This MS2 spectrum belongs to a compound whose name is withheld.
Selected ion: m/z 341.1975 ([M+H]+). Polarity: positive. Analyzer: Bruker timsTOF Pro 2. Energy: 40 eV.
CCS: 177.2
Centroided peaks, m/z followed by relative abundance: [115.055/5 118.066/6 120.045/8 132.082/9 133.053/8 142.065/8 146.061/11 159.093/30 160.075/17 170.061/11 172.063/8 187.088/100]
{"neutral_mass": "340.1899", "precursor_ion": "C19H25N4O2+", "fragments": "187.088 C11H11N2O+, 170.061 C11H8NO+, 159.093 C10H11N2+, 142.065 C10H8N+, 120.045 C7H6NO+", "formula": "C19H24N4O2", "rdbe": "10", "groups": "lactam, methoxy, secondary amine, benzene ring, pyrazole", "smiles": "COc1ccccc1-n1nccc1CNCC1CC(=O)N(C2CC2)C1"}
